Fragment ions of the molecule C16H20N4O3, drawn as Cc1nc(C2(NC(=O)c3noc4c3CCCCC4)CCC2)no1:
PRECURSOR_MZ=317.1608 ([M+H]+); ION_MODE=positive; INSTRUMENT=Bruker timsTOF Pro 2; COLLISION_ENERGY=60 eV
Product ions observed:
5-30%: 93.0578 [C6H7N+], 81.0701, 80.0497 [C5H6N+], 80.0132 [C4H2NO+], 79.0544
above 30% of base peak: 164.0711 [C9H10NO2+], 91.0547, 77.0388
